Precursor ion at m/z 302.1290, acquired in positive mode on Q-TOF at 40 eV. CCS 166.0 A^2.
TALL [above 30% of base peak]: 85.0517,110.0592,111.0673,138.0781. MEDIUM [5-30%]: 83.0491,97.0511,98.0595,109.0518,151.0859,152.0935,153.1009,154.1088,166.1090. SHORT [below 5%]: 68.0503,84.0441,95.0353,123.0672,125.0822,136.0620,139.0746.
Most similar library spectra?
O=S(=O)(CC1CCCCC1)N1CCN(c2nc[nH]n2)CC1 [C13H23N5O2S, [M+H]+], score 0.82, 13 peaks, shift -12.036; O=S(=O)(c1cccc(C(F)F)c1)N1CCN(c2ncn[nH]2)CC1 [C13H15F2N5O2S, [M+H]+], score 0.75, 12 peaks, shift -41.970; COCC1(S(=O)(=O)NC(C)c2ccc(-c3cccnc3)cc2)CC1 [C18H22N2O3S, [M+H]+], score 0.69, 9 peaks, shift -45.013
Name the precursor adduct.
[M+H]+
Molecule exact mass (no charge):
301.1209
What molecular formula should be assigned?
C11H19N5O3S
Loss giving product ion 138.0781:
C6H12O3S
Compound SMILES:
O=S(=O)(CC1CCOC1)N1CCN(c2nc[nH]n2)CC1
